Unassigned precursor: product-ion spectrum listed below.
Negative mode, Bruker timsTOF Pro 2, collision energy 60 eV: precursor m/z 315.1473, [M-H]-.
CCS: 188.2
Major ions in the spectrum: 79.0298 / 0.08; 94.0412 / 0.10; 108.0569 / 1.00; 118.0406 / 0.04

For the [M-H]- case the neutral comes to 315.1473 + 1.0073 = 316.1546 Da.
formula_candidates=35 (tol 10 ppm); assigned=C16H20N4O3; error=+3.3 ppm; rdbe=9
Going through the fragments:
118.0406 C6H4N3-, loss of C10H15NO3
108.0569 C5H6N3-, loss of C11H13NO3
94.0412 C4H4N3-, loss of C12H15NO3
79.0298 C4H3N2-, loss of C12H16N2O3
Substructure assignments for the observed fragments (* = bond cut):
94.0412 *N(*)c1cnccn1
79.0298 *c1cnccn1
Answer: C16H20N4O3, Cc1cc(C(C)N2CCN(c3cnccn3)CC2)oc1C(=O)O
